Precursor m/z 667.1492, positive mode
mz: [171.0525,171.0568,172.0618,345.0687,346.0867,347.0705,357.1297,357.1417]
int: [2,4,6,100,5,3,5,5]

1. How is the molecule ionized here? [2M+Na]+
2. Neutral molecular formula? C15H15FN2O3S
3. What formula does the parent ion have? C30H30F2N4NaO6S2+
4. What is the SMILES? n1cc(C)cc2c1OCCN2S(=O)(=O)c1cc(F)ccc1C
5. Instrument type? Bruker timsTOF Pro 2
6. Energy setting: 40 eV
7. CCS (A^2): 248.6
